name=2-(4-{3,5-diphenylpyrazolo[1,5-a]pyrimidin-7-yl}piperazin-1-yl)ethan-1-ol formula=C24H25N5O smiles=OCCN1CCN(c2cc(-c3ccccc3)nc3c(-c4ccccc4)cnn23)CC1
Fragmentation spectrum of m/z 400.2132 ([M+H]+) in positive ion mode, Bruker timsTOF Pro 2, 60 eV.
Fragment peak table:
128.051/100 313.145/87(C20H17N4+) 143.061/83 286.133/76 272.117/47(C18H14N3+) 270.103/46(C18H12N3+)
299.129/42(C19H15N4+) 245.107/37 271.111/30 104.050/29 243.092/26 285.123/25
259.119/25 171.092/22 154.066/21 244.097/21 103.055/20 246.105/20(C16H12N3+)
169.078/18 116.050/17
Collision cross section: 205.9
